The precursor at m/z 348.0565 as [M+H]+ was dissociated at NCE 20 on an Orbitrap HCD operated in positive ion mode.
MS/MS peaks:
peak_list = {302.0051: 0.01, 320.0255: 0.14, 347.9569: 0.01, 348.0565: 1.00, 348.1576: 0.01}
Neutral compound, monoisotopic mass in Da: 347.0495. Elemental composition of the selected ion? C16H15ClN3O2S+. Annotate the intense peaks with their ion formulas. 320.0255 C14H11ClN3O2S+. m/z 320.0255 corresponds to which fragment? C14H11ClN3O2S+. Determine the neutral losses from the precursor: C2H4 (ethylene) to 320.0255. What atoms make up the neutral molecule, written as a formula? C16H14ClN3O2S. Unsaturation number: 11. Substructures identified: ester; aniline nitrogen; benzene ring; thiophene; pyrimidine; aryl chloride. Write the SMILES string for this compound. CCOC(=O)c1sc2ncnc(Nc3ccc(Cl)cc3)c2c1C.
